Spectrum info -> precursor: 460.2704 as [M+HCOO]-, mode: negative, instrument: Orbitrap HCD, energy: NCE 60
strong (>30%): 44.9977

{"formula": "C25H37NO4", "class": "Lipids and lipid-like molecules > Fatty Acyls > Eicosanoids", "smiles": "CCNC(=O)CCCC=CCC1C(O)CC(O)C1C=CC(O)CCc1ccccc1", "name": "Bimatoprost"}
